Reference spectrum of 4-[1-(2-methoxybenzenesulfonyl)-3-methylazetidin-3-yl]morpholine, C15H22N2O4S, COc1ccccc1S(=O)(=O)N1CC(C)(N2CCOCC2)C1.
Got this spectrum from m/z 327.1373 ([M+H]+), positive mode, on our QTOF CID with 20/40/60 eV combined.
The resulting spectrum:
m/z = 327.138; rel = 1.00; ion = C15H23N2O4S+ / m/z = 77.039; rel = 0.95; ion = C6H5+
m/z = 171.012; rel = 0.73; ion = C7H7O3S+ / m/z = 79.054; rel = 0.31; ion = C6H7+
m/z = 240.070; rel = 0.26; ion = C11H14NO3S+ / m/z = 123.044; rel = 0.17
m/z = 176.107; rel = 0.11 / m/z = 121.065; rel = 0.10; ion = C8H9O+
Ion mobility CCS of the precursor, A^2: 169.4
